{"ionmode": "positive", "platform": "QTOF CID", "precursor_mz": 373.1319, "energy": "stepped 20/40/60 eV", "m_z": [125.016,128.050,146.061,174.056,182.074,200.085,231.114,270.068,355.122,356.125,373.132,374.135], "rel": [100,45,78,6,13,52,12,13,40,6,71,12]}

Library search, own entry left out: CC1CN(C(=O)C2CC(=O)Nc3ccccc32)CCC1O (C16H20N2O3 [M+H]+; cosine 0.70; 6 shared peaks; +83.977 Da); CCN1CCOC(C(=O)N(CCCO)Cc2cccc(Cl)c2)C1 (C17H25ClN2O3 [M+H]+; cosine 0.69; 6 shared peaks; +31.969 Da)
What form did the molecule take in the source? [M+H]+
Neutral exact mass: 372.1241
Neutral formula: C20H21ClN2O3
Which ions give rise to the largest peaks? 200.085 C10H15ClNO+, 146.061 C9H8NO+, 125.016 C7H6Cl+
Predicted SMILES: O=C1Nc2ccccc2C1CC(=O)N(CCCO)Cc1cccc(Cl)c1
